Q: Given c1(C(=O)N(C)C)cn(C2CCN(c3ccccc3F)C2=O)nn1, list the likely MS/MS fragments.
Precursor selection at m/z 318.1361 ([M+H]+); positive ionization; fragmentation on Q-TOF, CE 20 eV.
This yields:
{150.072[21] = C9H9FN+|178.067[999] = C10H9FNO+|217.077[77]|245.073[300]|246.140[32]|318.137[31] = C15H17FN5O2+}
